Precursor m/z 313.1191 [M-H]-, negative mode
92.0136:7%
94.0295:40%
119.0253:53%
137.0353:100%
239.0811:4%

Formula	C17H18N2O4
Smiles	COC(=O)CC(NC(=O)c1cccnc1O)c1ccc(C)cc1
Instrument	Bruker timsTOF Pro 2
Collision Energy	40 eV
Ccs	179.1
